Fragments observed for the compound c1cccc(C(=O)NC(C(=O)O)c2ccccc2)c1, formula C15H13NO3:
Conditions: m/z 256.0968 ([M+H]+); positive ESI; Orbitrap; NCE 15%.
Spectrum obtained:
105.0333 (100), 106.0650 (43), 122.0600 (2), 135.0440 (4), 210.0914 (26), 256.0960 (4)
